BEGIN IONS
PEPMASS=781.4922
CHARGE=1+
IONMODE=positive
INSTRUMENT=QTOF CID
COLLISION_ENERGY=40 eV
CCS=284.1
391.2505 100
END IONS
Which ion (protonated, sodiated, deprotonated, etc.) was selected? [2M+H]+
Neutral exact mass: 390.2420
Chemical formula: C24H30N4O
Main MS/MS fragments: 391.2505 C24H31N4O+
